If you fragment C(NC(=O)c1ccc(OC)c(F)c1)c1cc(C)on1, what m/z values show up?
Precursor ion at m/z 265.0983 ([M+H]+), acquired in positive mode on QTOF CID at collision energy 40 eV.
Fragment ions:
(75.0231 3) = C6H3+
(77.0385 14) = C6H5+
(95.0292 22) = C6H4F+
(97.0449 6) = C6H6F+
(110.0161 9) = C6H3FO+
(125.0404 36) = C7H6FO+
(153.0354 100) = C8H6FO2+
Ion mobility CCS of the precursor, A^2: 155.9
